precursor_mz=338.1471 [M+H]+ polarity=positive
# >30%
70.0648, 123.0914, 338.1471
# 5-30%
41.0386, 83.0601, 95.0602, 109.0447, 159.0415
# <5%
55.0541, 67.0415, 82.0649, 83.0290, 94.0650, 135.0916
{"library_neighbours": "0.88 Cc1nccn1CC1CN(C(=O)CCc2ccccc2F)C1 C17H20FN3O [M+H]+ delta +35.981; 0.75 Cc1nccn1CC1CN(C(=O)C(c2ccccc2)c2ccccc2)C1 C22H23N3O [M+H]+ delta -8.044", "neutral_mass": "337.1402", "formula": "C17H18F3N3O", "fragments": "159.0415 C8H6F3+, 123.0914 C7H11N2+, 109.0447 C7H6F+, 95.0602 C5H7N2+, 83.0601 C4H7N2+, 82.0649 C5H8N+, 70.0648 C4H8N+, 41.0386 C3H5+", "smiles": "Cc1nccn1CC1CN(C(=O)Cc2cccc(C(F)(F)F)c2)C1", "instrument": "Orbitrap ID-X, MSn scans merged into one pseudo-MS2", "collision_energy": "merged NCE 20/40/45/60"}
